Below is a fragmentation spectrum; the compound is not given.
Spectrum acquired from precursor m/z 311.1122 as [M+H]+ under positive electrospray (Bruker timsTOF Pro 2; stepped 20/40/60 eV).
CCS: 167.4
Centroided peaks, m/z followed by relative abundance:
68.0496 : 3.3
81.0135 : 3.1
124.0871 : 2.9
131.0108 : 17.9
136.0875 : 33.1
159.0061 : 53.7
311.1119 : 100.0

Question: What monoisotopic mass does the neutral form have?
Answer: 310.1041
Question: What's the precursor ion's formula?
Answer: C14H14F3N4O+
Question: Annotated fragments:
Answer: 159.0061 C7H2F3O+, 136.0875 C7H10N3+, 131.0108 C6H2F3+
Question: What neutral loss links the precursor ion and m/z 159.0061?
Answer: C7H12N4
Question: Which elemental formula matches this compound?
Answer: C14H13F3N4O
Question: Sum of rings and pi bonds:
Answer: 9
Question: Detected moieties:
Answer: amide, benzene ring, aryl fluoride
Question: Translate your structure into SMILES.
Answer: Cc1nnc(CNC(=O)c2cc(F)c(F)cc2F)n1C1CC1
